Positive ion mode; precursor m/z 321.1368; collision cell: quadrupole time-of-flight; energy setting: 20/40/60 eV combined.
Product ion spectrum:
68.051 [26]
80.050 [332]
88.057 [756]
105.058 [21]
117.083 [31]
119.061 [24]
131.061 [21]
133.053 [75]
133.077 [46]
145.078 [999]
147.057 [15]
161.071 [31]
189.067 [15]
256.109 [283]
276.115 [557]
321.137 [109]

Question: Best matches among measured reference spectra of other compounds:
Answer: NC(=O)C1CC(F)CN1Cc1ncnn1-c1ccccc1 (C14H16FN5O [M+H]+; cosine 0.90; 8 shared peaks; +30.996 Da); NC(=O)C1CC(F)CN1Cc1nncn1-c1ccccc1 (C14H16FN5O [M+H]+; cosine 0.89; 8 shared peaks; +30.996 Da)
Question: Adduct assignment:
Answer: [M+H]+
Question: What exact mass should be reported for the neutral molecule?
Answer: 320.1285
Question: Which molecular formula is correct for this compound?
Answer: C15H17FN4O3
Question: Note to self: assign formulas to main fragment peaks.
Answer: 276.115 C14H15FN3O2+; 161.071 C9H9N2O+; 145.078 C6H10FN2O+; 133.077 C5H10FN2O+; 117.083 C5H10FN2+; 88.057 C4H7FN+
Question: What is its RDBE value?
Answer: 9
Question: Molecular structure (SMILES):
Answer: NC(=O)C1CC(F)CN1CC(=O)N1CC(=O)Nc2ccccc21
